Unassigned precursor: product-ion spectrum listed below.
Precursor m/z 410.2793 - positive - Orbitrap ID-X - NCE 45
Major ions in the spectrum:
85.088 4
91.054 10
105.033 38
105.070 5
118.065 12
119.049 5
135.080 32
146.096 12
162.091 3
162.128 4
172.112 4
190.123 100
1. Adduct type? [M+H]+
2. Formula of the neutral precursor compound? C25H35N3O2
3. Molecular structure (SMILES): c1cc(C(=O)N(CCc2ccccc2OC)C2CCNC2)ccc1CN(CC)CC
